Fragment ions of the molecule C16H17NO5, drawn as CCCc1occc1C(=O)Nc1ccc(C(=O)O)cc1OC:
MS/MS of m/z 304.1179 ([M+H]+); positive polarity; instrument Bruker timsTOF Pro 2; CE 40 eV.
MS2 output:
# > 30 %
109.029 [C6H5O2+] / 137.060 [C8H9O2+]
# 5–30 %
79.055 [C6H7+] / 81.071 [C6H9+] / 91.055 [C7H7+] / 109.065 [C7H9O+] / 119.050 [C8H7O+] / 150.056 [C8H8NO2+]
Ion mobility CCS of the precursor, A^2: 172.8
